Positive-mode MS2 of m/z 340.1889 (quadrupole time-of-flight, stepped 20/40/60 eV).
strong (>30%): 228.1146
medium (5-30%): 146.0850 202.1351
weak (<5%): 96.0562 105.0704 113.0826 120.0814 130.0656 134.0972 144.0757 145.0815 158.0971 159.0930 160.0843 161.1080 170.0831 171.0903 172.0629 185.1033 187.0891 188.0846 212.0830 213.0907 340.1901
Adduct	[M+H]+
Formula	C17H21N7O
Smiles	Cc1cc(C)cc(-n2nc(C)cc2NC(=O)NC(C)c2nc[nH]n2)c1
Name	3-[1-(3,5-dimethylphenyl)-3-methyl-1H-pyrazol-5-yl]-1-[1-(1H-1,2,4-triazol-3-yl)ethyl]urea
